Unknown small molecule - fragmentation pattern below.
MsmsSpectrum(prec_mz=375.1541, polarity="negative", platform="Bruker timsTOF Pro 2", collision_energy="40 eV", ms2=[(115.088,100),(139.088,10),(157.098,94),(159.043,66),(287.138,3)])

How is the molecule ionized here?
[M+HCOO]-
Neutral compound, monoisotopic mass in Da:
330.1555
m/z 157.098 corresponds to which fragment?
C7H13N2O2-
If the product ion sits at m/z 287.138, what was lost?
C3H4O3
Proposed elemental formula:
C16H21F3N2O2
How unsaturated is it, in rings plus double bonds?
6
Enter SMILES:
CC(=O)NC(C(=O)NCCc1ccc(C(F)(F)F)cc1)C(C)C
